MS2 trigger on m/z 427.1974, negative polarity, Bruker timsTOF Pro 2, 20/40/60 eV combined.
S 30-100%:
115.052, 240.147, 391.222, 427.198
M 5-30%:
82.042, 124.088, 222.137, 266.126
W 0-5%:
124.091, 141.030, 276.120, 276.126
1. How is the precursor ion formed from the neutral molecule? [M+Cl]-
2. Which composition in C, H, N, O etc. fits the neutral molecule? C17H28N8O3
3. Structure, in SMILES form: CC(C)n1nccc1NC(=O)NCC(O)CNC(=O)Nc1ccnn1C(C)C
